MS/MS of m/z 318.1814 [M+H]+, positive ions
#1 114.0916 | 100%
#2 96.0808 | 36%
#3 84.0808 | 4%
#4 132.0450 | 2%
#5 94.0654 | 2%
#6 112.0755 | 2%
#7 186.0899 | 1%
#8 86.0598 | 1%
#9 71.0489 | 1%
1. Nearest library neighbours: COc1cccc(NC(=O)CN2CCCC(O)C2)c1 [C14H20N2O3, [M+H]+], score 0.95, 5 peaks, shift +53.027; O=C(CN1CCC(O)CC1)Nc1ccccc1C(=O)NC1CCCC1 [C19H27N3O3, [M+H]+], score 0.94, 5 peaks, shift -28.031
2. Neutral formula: C17H23N3O3
3. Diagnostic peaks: 84.0808 = tetrahydropyridinium (piperidine type)
4. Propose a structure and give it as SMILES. O=C(CN1CCCC(O)C1)Nc1cccc(C(=O)NC2CC2)c1
5. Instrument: Bruker timsTOF Pro 2
6. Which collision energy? 40 eV
7. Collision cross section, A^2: 176.9
